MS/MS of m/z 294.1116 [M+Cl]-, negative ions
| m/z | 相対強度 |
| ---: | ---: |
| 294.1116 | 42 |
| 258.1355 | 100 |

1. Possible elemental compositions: C8H17F4N5 (+0.7 ppm), C12H21NO5 (+0.9 ppm), C13H17N5O (-4.3 ppm); 4 CHNOPSFCl formulas within 5 ppm
2. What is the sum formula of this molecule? C13H17N5O
3. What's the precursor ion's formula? C13H17ClN5O-
4. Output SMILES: CC1NCCCC1NC(=O)c1cnc2nccn2c1
5. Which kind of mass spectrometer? Orbitrap ID-X
6. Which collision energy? 20% (normalized)
